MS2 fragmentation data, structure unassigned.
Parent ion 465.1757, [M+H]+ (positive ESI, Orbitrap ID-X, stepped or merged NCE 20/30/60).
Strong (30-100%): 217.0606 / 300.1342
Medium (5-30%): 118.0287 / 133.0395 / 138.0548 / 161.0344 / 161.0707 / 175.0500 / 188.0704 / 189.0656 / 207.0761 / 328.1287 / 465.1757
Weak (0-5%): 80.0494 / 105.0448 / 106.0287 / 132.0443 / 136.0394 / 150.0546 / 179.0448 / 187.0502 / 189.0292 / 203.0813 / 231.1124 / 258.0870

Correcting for [M+H]+, the parent compound comes out at 465.1757 - 1.0073 = 464.1684 Da.
For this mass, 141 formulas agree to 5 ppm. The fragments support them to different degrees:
C18H25N8O5P -0.3 ppm, 100%
C19H25ClN8O4 -0.7 ppm, 100%
C24H24N4O6 -2.5 ppm, 100%
Coverage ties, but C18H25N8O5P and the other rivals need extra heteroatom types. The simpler C24H24N4O6 is right (-2.5 ppm; RDBE 15).
Interpretation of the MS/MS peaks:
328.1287 C17H18N3O4+, loss of C7H7NO2
300.1342 C16H18N3O3+, loss of C8H7NO3
217.0606 C11H9N2O3+, loss of C13H16N2O3
189.0656 C10H9N2O2+, loss of C14H16N2O4
175.0500 C9H7N2O2+, loss of C15H18N2O4
161.0707 C9H9N2O+, loss of C15H16N2O5
161.0344 C8H5N2O2+, loss of C16H20N2O4
138.0548 C7H8NO2+, loss of C17H17N3O4
118.0287 C7H4NO+, loss of C17H21N3O5
Cleavage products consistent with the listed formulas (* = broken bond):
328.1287 *C(=O)C1CCN(C(=O)c2ccc3c(=O)n(CC)c(=O)[nH]c3c2)CC1
300.1342 *C1CCN(C(=O)c2ccc3c(=O)n(CC)c(=O)[nH]c3c2)CC1
217.0606 *C(=O)c1ccc2c(=O)n(CC)c(=O)[nH]c2c1
189.0656 *c1ccc2c(=O)n(CC)c(=O)[nH]c2c1
Conclusion: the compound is CCn1c(=O)[nH]c2cc(C(=O)N3CCC(C(=O)Nc4ccc5c(c4)OCO5)CC3)ccc2c1=O, formula C24H24N4O6.
